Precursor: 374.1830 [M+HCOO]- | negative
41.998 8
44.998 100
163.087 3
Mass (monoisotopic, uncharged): 329.1852
Determine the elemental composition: C17H23N5O2
Connectivity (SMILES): Cc1c(C2OCCC2NC(=O)c2ccnc(N(C)C)c2)cnn1C
MS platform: Orbitrap ID-X
Collision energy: NCE 60
